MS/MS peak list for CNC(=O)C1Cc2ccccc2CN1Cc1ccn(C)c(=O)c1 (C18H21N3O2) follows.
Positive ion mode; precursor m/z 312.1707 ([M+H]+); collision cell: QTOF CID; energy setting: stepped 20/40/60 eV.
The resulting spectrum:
(93.0573,0.02); (94.0653,0.46)
(122.0605,0.08); (123.0678,0.05)
(124.0756,0.05); (130.0657,0.25)
(144.0812,0.03); (149.0716,0.04)
(251.1185,0.07); (253.1343,1.00)
(312.1711,0.17)
Ion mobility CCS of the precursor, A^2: 174.6
